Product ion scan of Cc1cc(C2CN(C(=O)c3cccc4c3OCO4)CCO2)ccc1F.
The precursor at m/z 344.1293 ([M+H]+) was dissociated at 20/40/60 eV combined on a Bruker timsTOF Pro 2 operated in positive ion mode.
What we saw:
strong (>30%): 149.024 344.131
medium (5-30%): 257.098 326.119
weak (<5%): 121.029 137.040 178.103 179.086 183.061 184.069 193.050 199.092 227.086
Ion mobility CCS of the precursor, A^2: 181.2
